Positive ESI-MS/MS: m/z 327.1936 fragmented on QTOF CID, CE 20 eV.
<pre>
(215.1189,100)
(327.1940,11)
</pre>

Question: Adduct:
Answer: [M+H]+
Question: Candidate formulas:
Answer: C14H31O6P (+1.5 ppm), C17H22N6O (+2.5 ppm), C22H24F2 (+5.3 ppm), C14H28F2N2O2S (+7.3 ppm); 33 CHNOPSFCl formulas within 10 ppm
Question: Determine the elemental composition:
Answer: C17H22N6O
Question: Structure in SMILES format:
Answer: CCCn1nnnc1CN1CCCC(c2nc3ccccc3o2)C1
Question: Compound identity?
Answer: 2-{1-[(1-propyl-1H-1,2,3,4-tetrazol-5-yl)methyl]piperidin-3-yl}-1,3-benzoxazole
